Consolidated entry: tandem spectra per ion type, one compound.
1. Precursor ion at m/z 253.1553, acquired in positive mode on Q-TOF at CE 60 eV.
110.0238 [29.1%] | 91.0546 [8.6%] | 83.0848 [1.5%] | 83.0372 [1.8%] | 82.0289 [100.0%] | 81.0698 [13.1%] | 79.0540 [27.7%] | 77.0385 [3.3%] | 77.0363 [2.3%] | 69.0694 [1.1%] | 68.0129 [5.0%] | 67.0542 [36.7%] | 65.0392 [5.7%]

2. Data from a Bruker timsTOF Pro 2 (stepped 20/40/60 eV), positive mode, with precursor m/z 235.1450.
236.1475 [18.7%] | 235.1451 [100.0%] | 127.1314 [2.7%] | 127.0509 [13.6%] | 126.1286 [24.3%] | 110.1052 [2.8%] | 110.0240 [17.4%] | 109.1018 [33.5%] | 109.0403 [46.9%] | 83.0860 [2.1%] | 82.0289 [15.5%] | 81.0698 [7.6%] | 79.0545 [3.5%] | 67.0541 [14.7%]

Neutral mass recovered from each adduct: 252.1480 from 253.1553 as [M+H]+; 252.1483 from 235.1450 as [M+H-H2O]+.
FORMULA: C13H20N2O3
FRAGMENTS: from the [M+H-H2O]+ precursor, 126.1286 C8H16N+; 110.0240 C5H4NO2+; 109.1018 C8H13+; 109.0403 C5H5N2O+; 82.0289 C4H4NO+
SMILES: O=C(Cc1ccon1)NC1CCCCCC1CO
